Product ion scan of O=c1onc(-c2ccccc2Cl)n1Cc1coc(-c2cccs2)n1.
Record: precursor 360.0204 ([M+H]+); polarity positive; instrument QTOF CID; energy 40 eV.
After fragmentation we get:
mz,intensity
109.0113,100
136.0223,20
164.0171,8
